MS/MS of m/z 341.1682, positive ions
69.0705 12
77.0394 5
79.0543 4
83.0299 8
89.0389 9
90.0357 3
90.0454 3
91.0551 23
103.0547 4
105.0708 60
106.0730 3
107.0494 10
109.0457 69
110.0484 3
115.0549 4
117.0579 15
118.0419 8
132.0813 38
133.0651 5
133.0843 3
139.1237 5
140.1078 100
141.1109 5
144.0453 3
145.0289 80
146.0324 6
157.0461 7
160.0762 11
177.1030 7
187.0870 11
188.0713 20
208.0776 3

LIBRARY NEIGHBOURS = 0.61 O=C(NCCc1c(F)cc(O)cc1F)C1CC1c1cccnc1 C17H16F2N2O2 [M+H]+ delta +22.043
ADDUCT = [M+H]+
FORMULA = C17H22F2N2O3
FRAGMENTS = 145.0289 C9H5O2+; 140.1078 C8H14NO+; 132.0813 C9H10N+
GROUPS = amide; benzene ring
SMILES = O=C(Cc1ccccc1OC(F)F)NCCNC(=O)C1CCCC1
INSTRUMENT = Bruker timsTOF Pro 2
COLLISION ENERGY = 60 eV
